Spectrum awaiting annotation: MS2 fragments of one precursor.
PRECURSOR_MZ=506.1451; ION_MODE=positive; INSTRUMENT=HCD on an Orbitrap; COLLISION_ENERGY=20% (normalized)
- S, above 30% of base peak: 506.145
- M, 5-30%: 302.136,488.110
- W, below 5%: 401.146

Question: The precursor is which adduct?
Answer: [M+H]+
Question: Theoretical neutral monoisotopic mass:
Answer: 505.1384
Question: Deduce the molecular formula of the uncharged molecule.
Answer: C26H21F2N5O2S
Question: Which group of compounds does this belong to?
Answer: Organoheterocyclic compounds > Benzimidazoles > Phenylbenzimidazoles
Question: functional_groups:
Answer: aniline nitrogen; sulfonamide; benzene ring; imidazole; pyrazole; aryl fluoride
Question: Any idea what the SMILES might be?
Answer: Cn1cc(-c2ccc3c(c2)ncn3-c2cc(NS(=O)(=O)C3CC3)cc(-c3ccc(F)cc3F)c2)cn1
